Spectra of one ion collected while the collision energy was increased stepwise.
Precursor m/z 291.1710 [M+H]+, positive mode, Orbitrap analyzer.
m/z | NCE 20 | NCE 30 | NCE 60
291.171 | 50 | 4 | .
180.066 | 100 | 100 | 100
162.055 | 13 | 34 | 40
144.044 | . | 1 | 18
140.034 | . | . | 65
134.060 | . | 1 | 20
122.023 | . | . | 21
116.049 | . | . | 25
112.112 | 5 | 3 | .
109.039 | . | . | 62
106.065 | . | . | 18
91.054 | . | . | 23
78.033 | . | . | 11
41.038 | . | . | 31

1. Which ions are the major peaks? 162.055 C9H8NO2+; 144.044 C9H6NO+; 134.060 C8H8NO+; 122.023 C6H4NO2+; 116.049 C8H6N+; 109.039 C5H5N2O+; 106.065 C7H8N+; 78.033 C5H4N+
2. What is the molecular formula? C16H22N2O3
3. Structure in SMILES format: CC1CN(C(=O)c2cccn(C3CC3)c2=O)C(C)C(C)O1
